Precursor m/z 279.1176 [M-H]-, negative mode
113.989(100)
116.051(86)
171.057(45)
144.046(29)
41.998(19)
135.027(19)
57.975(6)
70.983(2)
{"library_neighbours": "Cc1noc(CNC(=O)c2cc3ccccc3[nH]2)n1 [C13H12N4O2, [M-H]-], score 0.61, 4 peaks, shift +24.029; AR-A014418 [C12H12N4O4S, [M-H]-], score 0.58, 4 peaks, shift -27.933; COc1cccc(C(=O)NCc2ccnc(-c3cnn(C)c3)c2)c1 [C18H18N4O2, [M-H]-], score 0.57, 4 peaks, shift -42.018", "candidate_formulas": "C14H20N2O2S (+1.2 ppm), C11H21FN2O3S (-2.9 ppm), C12H22FO4P (+3.2 ppm), C12H25O3PS (-4.7 ppm); 12 CHNOPSFCl formulas within 5 ppm", "formula": "C14H20N2O2S", "diagnostic_ions": "41.998 = cyanate", "smiles": "CC(C)(C)OC(=O)NC(Cc1ccccc1)C(N)=S", "instrument": "Orbitrap ID-X", "collision_energy": "NCE 60%"}
